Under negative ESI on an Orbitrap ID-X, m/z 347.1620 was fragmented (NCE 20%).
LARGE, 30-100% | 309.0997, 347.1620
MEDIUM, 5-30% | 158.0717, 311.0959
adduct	[M-H]-
candidate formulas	C9H26F2N8S2 (+0.8 ppm), C17H30FO2PS (+1.3 ppm), C19H20N6O (-1.7 ppm); 27 CHNOPSFCl formulas within 5 ppm
formula	C19H20N6O
fragments	158.0717 C9H8N3-
